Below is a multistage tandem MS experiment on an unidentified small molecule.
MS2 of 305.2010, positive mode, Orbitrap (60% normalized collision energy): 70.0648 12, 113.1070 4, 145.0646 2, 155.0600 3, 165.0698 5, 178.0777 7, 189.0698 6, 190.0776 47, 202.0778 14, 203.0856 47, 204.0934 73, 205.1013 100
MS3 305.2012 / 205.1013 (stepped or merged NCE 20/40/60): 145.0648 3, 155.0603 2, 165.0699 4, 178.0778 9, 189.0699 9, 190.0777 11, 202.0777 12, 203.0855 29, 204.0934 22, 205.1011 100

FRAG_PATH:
C21H25N2+, minus C5H12N2 gives C16H13+
1. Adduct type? [M+H]+
2. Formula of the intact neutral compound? C21H24N2
3. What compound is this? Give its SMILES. CN1CCN(CC2c3ccccc3C=Cc3ccccc32)CC1
